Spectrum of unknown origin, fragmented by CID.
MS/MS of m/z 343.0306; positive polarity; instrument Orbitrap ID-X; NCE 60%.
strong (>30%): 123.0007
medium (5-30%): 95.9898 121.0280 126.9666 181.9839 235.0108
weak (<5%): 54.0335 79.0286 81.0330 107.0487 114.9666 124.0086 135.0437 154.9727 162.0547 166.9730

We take [M+H]+, so the intact neutral weighs 343.0306 - 1.0073 = 342.0233 Da.
Formula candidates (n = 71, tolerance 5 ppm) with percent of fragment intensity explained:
C8H13ClFN6O2PS +0.7 ppm, 88%
C11H10ClF3N2O5 +0.8 ppm, 89%
C15H10N4O2S2 -3.5 ppm, 100%
Final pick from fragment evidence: C15H10N4O2S2, at -3.5 ppm, RDBE 13.
Reading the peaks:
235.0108 C9H7N4S2+, loss of C6H4O2
121.0280 C7H5O2+, loss of C8H6N4S2
Fragment-to-structure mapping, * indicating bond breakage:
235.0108 *CC(*)c1nnc2sc(-c3cccs3)nn12
121.0280 *COc1ccccc1O*
Annotation: c1csc(-c2nn3c(C4COc5ccccc5O4)nnc3s2)c1, C15H10N4O2S2
